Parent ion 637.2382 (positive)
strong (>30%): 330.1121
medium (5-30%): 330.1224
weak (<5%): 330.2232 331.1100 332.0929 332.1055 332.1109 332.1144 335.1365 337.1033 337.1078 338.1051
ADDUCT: [2M+Na]+
FORMULA: C16H21NO3S
INSTRUMENT: Bruker timsTOF Pro 2
COLLISION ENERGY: 40 eV
CCS: 253.5
